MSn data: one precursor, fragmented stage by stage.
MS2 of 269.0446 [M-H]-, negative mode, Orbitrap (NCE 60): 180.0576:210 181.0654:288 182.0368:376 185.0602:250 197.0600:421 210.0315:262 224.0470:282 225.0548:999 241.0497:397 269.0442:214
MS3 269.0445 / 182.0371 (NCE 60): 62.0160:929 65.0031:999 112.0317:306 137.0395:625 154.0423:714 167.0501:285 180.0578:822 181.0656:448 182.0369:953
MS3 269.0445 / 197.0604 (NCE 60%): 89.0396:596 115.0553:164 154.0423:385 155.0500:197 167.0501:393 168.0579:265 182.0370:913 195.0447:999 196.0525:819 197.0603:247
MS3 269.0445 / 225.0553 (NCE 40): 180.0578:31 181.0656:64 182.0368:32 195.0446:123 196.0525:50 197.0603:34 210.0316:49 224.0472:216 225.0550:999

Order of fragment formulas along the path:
C15H9O5-, minus C3H3O3 gives C12H6O2-
C15H9O5-, minus C2O3 gives C13H9O2-
C15H9O5-, minus CO2 gives C14H9O3-
FORMULA: C15H10O5
NAME: emodin
SMILES: Cc1cc(O)c2c(c1)C(=O)c1cc(O)cc(O)c1C2=O
